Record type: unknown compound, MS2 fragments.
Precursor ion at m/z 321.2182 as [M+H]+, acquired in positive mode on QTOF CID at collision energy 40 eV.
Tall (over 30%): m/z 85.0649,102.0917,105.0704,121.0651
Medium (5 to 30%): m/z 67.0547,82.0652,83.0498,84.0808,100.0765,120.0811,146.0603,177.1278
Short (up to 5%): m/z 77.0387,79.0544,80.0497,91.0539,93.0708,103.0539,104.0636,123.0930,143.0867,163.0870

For [M+H]+ the neutral molecule weighs 321.2182 - 1.0073 = 320.2109.
For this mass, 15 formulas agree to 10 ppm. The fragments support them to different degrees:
C18H28N2O3 +2.9 ppm, 99%
C11H25FN8O2 +7.7 ppm, 63%
C13H26F2N6O -8.4 ppm, 58%
C23H28O -9.7 ppm, 57%
Record: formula C18H28N2O3; mass accuracy +2.9 ppm; RDBE 6; chosen by fragment support.
Main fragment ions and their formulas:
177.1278 C12H17O+, loss of C6H12N2O2
146.0603 C9H8NO+, loss of C9H21NO2
121.0651 C8H9O+, loss of C10H20N2O2
120.0811 C8H10N+, loss of C10H19NO3
105.0704 C8H9+, loss of C10H20N2O3
102.0917 C5H12NO+, loss of C13H17NO2
85.0649 C5H9O+, loss of C13H20N2O2
84.0808 C5H10N+, loss of C13H19NO3
67.0547 C5H7+, loss of C13H22N2O3
So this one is 1-({3-[(tert-butoxy)methyl]phenyl}methyl)-3-[(oxolan-2-yl)methyl]urea, C18H28N2O3, with SMILES CC(C)(C)OCc1cccc(CNC(=O)NCC2CCCO2)c1.
Stereoisomers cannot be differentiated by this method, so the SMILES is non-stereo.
